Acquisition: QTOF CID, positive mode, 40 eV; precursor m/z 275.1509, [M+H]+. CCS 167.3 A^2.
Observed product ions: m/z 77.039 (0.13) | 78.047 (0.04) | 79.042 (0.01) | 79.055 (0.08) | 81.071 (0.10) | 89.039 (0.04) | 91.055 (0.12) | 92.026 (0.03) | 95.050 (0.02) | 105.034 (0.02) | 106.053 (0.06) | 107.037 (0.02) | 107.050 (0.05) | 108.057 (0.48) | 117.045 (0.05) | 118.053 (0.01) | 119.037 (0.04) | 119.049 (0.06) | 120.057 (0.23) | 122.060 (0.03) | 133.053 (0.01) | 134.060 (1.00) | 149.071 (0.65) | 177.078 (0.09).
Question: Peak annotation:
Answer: 177.078 C8H9N4O+; 120.057 C6H6N3+; 108.057 C5H6N3+; 107.050 C7H7O+; 91.055 C7H7+; 81.071 C6H9+; 79.055 C6H7+; 77.039 C6H5+
Question: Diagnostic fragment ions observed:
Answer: 77.039 = phenyl
Question: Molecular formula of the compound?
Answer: C14H18N4O2
Question: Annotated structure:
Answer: COc1cccc(-c2nnn(C3CCCCC3O)n2)c1
